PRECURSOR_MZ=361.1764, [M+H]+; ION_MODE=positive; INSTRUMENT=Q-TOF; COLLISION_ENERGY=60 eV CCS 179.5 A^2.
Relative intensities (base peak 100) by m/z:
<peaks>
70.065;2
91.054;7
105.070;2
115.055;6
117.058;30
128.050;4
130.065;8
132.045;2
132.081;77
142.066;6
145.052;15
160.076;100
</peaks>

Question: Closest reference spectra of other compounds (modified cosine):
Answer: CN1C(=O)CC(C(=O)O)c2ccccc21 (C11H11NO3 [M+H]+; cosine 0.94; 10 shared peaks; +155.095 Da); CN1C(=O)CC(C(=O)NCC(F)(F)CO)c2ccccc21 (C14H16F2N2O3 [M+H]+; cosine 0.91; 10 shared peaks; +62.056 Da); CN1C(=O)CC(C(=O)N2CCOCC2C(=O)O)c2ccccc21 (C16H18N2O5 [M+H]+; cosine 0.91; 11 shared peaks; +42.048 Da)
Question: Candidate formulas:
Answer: C12H24N8O3S (-0.2 ppm), C14H27F3N2O3S (-0.9 ppm), C19H24N2O5 (+1.7 ppm), C20H20N6O (-2.0 ppm), C14H24F4N2O4 (+5.3 ppm); 70 CHNOPSFCl formulas within 10 ppm
Question: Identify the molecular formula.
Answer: C19H24N2O5
Question: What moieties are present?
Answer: carboxylic acid; amide; lactam; benzene ring
Question: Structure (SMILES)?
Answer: CN1C(=O)CC(C(=O)N(CCC(=O)O)C2CCOCC2)c2ccccc21
Question: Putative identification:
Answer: 3-[1-(1-methyl-2-oxo-1,2,3,4-tetrahydroquinolin-4-yl)-N-(oxan-4-yl)formamido]propanoic acid
